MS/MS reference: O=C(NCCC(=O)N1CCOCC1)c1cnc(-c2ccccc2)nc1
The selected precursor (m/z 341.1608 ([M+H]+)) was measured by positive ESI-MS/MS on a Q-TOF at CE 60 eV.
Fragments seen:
212.082   10
183.056   100
157.076   7
155.061   90
128.050   77
114.056   4
109.040   5
104.050   39
88.077   9
82.030   4
81.046   13
77.040   5
CCS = 191.2
